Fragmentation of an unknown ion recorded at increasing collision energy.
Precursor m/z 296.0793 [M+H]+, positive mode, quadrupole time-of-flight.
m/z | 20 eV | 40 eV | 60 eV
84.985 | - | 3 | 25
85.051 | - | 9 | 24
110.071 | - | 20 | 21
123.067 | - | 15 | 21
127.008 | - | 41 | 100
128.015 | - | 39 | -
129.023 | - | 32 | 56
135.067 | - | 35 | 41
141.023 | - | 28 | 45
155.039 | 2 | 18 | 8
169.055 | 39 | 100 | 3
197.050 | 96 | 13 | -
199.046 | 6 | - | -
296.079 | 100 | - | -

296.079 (C9H13F3N5OS+) dominates at low energy and 127.008 (C3H3N4S+) at high energy.
Annotate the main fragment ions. 197.050 C7H9N4OS+, 169.055 C6H9N4S+, 155.039 C5H7N4S+, 141.023 C4H5N4S+, 129.023 C3H5N4S+, 127.008 C3H3N4S+, 123.067 C5H7N4+, 110.071 C5H8N3+. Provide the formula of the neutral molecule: C9H12F3N5OS. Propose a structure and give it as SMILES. C=CCn1c(N)nnc1SCC(=O)NCC(F)(F)F.
